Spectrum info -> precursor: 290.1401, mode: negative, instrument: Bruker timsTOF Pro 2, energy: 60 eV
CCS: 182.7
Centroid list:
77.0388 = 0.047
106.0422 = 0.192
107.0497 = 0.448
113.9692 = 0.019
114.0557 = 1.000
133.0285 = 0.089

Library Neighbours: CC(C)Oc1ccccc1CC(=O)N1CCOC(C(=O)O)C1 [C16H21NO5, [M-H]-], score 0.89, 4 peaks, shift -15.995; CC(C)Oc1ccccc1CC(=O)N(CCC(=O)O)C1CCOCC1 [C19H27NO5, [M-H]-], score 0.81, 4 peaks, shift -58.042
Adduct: [M-H]-
Formula: C16H21NO4
Fragments: 114.0557 C5H8NO2-; 107.0497 C7H7O-; 106.0422 C7H6O-
Groups: carboxylic acid; amide; benzene ring; pyrrolidine
Smiles: CC(C)Oc1ccccc1CC(=O)N1CCC(C(=O)O)C1
